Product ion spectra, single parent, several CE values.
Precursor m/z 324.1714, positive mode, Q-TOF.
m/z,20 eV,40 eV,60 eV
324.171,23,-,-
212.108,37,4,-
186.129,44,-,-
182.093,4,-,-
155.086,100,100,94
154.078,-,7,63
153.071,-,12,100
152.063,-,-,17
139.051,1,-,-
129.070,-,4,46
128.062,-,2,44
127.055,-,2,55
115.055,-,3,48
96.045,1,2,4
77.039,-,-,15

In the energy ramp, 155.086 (C12H11+) starts as the base peak and 153.071 (C12H9+) ends as it.
Adduct: [M+H]+
Fragments: 212.108 C14H14NO+, 186.129 C13H16N+, 155.086 C12H11+, 154.078 C12H10+, 153.071 C12H9+, 152.063 C12H8+, 129.070 C10H9+, 128.062 C10H8+
Formula: C19H21N3O2
Smiles: c1ccc2c(CCN(C)C(=O)NCc3cc(C)no3)cccc2c1
